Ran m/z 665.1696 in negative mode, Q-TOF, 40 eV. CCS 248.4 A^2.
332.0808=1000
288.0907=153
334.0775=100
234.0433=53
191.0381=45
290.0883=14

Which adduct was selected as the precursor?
[2M-H]-
Provide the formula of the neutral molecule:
C16H16ClN3O3
Give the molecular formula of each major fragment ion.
332.0808 C16H15ClN3O3-; 288.0907 C15H15ClN3O-; 234.0433 C11H9ClN3O-
Substructure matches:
carboxylic acid, amide, benzene ring, pyrrolidine, pyrazole, aryl chloride
Proposed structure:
Cc1nn(-c2ccc(Cl)cc2)cc1C(=O)N1CCC(C(=O)O)C1
